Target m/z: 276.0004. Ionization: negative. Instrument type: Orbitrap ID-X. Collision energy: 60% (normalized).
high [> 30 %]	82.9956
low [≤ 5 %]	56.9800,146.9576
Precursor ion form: [M-H]-. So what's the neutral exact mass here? 277.0079. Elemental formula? C9H11NO5S2. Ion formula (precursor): C9H10NO5S2-. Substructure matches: carboxylic acid; alcohol; sulfonamide; pyrrolidine; thiophene. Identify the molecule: 4-hydroxy-1-(2-thienylsulfonyl)-2-pyrrolidinecarboxylic acid. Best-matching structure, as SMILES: N1(S(=O)(=O)c2cccs2)CC(O)CC1C(=O)O.
